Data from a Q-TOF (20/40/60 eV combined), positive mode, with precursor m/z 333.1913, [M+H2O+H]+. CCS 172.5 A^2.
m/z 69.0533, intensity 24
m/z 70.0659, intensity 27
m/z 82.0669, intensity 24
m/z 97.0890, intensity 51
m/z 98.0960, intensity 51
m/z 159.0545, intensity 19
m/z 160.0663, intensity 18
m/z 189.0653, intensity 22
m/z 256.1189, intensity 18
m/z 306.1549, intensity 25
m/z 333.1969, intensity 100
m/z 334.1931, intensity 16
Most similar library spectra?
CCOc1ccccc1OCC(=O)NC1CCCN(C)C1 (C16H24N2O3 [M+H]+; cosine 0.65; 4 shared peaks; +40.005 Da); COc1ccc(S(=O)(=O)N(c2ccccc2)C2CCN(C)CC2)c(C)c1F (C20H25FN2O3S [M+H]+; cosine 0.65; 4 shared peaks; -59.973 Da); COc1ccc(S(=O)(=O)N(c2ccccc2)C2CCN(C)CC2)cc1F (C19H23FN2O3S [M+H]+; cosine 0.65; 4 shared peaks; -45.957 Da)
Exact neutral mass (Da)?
314.1743
Deduce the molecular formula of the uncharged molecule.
C17H22N4O2
Can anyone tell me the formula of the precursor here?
C17H25N4O3+
Tentative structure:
CN1CCC(CN(C)C(=O)C(=O)Nc2ccc(CC#N)cc2)C1
